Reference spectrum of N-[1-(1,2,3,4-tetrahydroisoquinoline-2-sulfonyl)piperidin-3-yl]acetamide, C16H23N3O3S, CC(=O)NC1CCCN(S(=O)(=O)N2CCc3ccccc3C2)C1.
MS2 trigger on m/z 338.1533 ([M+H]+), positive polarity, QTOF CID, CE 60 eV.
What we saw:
peaks <- data.frame(mz = c(163.054, 134.097, 132.081, 130.066, 117.062, 115.055, 105.071, 97.077, 84.082, 82.066, 70.066),
  ab = c(999, 356, 314, 102, 356, 147, 201, 200, 391, 202, 169),
  assignment = c(NA, "C9H12N+", "C9H10N+", "C9H8N+", NA, "C9H7+", "C8H9+", "C5H9N2+", "C5H10N+", "C5H8N+", "C4H8N+"))
